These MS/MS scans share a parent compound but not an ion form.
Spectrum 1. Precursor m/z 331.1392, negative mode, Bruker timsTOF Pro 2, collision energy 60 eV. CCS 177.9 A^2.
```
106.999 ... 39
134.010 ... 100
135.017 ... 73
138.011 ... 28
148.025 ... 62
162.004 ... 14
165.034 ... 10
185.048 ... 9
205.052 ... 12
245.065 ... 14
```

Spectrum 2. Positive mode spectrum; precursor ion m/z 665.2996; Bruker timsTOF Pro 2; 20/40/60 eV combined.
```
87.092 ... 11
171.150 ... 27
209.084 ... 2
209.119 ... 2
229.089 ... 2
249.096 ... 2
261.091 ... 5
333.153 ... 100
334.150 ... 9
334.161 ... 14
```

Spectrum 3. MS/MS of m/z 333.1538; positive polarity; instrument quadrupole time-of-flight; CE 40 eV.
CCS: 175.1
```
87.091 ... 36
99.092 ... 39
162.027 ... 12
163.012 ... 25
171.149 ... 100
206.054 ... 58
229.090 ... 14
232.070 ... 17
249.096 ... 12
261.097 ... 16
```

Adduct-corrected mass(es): 332.1465 from 331.1392 as [M-H]-, 332.1462 from 665.2996 as [2M+H]+, 332.1465 from 333.1538 as [M+H]+.
- What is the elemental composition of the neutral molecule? C14H19F3N4O2
- Top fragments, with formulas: from the [2M+H]+ precursor, 333.153 C14H20F3N4O2+; 171.150 C9H19N2O+; 87.092 C4H11N2+
- Propose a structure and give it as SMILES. O=C(c1nc[nH]c1C(F)(F)F)N1CCN(C2CCOCC2)CC1
- What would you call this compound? 1-(oxan-4-yl)-4-[5-(trifluoromethyl)-1H-imidazole-4-carbonyl]piperazine
